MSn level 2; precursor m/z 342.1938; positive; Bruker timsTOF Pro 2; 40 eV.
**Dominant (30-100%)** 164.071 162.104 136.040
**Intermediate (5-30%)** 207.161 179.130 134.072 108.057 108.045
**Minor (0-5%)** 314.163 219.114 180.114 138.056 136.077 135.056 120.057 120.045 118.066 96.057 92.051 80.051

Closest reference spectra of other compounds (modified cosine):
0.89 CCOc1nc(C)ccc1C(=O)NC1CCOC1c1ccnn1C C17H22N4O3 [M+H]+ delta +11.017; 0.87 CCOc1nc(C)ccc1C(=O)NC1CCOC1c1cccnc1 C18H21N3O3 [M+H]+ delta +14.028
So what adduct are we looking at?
[M+H]+
Possible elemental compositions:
C18H23N5O2 (+4.0 ppm), C18H31NOS2 (+5.3 ppm), C13H21F2N9 (-6.7 ppm); 30 CHNOPSFCl formulas within 10 ppm
Composition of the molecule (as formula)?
C18H23N5O2
Exercise: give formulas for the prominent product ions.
164.071 C9H10NO2+; 162.104 C9H12N3+; 136.040 C7H6NO2+
Best-matching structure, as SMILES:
N(C(=O)c1ccc(C)nc1OCC)C1CCCN(c2cccnn2)C1
